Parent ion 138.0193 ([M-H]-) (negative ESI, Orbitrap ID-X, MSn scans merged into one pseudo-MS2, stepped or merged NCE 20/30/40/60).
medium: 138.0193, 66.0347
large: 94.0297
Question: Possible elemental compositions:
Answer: C4H7F2NS (-1.1 ppm), C6H5NO3 (-2.6 ppm)
Question: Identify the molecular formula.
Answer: C6H5NO3
Question: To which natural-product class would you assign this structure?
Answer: Amino acids and Peptides / Small peptides / Aminoacids
Question: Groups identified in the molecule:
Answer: carboxylic acid; pyridine
Question: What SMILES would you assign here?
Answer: O=C(O)c1ncccc1O
Question: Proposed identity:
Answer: 3-HYDROXYPICOLINIC ACID
